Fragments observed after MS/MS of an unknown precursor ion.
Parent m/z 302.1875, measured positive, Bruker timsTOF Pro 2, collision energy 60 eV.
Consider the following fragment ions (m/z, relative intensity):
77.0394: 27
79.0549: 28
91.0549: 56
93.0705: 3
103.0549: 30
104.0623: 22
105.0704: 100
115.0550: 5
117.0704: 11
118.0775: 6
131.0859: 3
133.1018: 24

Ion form [M+H]+; neutral M computed as 302.1875 - 1.0073 = 301.1802.
Mass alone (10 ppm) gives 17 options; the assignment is C17H23N3O2, error +4.0 ppm, RDBE 8.
Here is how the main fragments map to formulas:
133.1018 C10H13+, loss of C7H11N3O2
105.0704 C8H9+, loss of C9H15N3O2
104.0623 C8H8+, loss of C9H16N3O2
103.0549 C8H7+, loss of C9H17N3O2
91.0549 C7H7+, loss of C10H17N3O2; benzyl/tropylium
79.0549 C6H7+, loss of C11H17N3O2
77.0394 C6H5+, loss of C11H19N3O2; phenyl
Which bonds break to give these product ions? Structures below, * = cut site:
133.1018 *Cc1cccc(CCC)c1
79.0549 *c1cccc(*)c1
77.0394 *c1cccc(*)c1
Identity: 8-[(3-propylphenyl)methyl]-octahydro-1H-[1,4]diazino[1,2-a]pyrazine-3,4-dione, C17H23N3O2, structure CCCc1cccc(CN2CCN3C(=O)C(=O)NCC3C2)c1.
